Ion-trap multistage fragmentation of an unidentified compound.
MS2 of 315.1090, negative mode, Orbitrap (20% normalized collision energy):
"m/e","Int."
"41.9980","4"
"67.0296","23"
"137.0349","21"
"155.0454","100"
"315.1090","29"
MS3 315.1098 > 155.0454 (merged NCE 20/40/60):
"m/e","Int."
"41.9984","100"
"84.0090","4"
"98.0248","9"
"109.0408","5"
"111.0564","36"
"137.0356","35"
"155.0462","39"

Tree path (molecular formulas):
C15H15N4O4- -(C9H8N2O)-> C6H7N2O3-
Selected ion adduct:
[M-H]-
Composition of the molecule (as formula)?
C15H16N4O4
Deduced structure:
O=C(CN1C(=O)CCC1=O)NCC(c1ccco1)n1cccn1
